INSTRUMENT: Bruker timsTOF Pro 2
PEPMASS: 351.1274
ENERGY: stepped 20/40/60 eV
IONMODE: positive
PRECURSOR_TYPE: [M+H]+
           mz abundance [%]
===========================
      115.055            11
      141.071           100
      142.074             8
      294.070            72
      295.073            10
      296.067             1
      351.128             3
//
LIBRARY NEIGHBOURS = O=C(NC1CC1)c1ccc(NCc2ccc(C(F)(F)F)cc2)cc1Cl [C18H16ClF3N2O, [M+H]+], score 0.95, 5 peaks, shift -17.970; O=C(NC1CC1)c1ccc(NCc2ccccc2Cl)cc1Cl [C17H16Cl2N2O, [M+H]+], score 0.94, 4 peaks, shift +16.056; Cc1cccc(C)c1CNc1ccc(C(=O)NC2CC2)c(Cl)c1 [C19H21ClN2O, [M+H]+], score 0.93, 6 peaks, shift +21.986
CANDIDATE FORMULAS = C19H18N4OS (0.0 ppm), C16H16F2N4O3 (+3.1 ppm), C21H19ClN2O (+4.4 ppm), C13H20ClF5N2O (+4.8 ppm), C12H20F5N2O2P (+5.3 ppm); 90 CHNOPSFCl formulas within 10 ppm
FORMULA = C21H19ClN2O
FRAGMENTS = 294.070 C18H13ClNO+, 141.071 C11H9+
GROUPS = amide, aniline nitrogen, benzene ring, aryl chloride
SMILES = O=C(NC1CC1)c1ccc(NCc2cccc3ccccc23)cc1Cl
